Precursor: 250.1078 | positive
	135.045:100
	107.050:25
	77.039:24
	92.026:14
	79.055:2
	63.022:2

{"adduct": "[M+H]+", "candidate_formulas": "C13H15NO4 (+1.7 ppm), C8H16ClN5O2 (+5.1 ppm), C14H16FNS (+7.1 ppm); 10 CHNOPSFCl formulas within 10 ppm", "formula": "C13H15NO4", "diagnostic_ions": "135.045 = methylenedioxybenzyl or methoxybenzoyl, 77.039 = phenyl", "smiles": "COc1ccc(C(=O)N2CCCC2C(=O)O)cc1", "instrument": "Bruker timsTOF Pro 2", "collision_energy": "40 eV", "ccs": "152.8"}
